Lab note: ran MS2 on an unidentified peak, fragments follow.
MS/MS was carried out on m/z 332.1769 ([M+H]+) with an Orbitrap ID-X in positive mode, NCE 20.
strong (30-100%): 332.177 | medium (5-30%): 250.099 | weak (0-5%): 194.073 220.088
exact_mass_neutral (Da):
331.1696
Q: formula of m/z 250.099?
C12H13FN3O2+
To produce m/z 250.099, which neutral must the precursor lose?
C6H10
What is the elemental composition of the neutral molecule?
C18H22FN3O2
Calc. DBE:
9
What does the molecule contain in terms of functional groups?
methoxy, benzene ring, pyrimidine, aryl fluoride
Can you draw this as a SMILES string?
C1CCC2(C1)CC(Nc1ncnc3c(F)c(OC)ccc13)CCO2
So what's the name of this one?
8-fluoro-7-methoxy-N-{6-oxaspiro[4.5]decan-9-yl}quinazolin-4-amine
